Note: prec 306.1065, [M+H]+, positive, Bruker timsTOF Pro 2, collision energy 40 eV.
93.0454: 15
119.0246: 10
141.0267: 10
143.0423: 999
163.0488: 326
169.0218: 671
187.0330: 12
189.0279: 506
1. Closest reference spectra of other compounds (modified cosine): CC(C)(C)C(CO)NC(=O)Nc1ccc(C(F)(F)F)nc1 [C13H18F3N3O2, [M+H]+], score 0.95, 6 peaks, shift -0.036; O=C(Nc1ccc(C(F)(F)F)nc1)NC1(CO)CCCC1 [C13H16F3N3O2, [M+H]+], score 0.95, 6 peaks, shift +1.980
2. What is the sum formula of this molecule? C12H14F3N3O3
3. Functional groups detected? alcohol; urea; pyridine; trifluoromethyl
4. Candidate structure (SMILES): C(F)(F)(F)c1ccc(NC(=O)NC2(CO)CCOC2)cn1
